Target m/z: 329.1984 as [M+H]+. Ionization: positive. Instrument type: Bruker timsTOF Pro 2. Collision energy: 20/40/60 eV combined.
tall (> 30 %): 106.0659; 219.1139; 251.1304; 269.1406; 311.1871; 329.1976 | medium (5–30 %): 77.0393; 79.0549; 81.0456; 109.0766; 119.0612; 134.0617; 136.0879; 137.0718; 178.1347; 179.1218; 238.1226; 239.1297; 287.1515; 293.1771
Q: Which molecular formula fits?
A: C18H24N4O2
Q: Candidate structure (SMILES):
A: Cc1cnc(C(=O)NC2CCOC2c2ccnn2C(C)C)cc1C
